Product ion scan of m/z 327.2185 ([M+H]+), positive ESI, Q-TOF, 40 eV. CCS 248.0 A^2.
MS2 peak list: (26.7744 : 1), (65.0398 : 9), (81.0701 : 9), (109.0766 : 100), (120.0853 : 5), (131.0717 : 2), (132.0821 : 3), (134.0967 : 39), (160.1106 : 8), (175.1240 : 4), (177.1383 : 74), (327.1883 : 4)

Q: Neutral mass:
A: 326.2107
Q: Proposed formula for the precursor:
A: C19H27N4O+
Q: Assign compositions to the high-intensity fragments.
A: 177.1383 C11H17N2+; 175.1240 C11H15N2+; 160.1106 C11H14N+; 134.0967 C9H12N+; 109.0766 C6H9N2+
Q: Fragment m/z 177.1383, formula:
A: C11H17N2+
Q: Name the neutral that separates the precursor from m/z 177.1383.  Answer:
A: C8H10N2O
Q: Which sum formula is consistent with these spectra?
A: C19H26N4O
Q: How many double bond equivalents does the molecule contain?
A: 9
Q: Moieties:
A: amide; aniline nitrogen; benzene ring; piperazine; pyrazole
Q: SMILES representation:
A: c1ccc(N2CCN(C(=O)CC(C)c3cnn(C)c3)CC2)cc1C
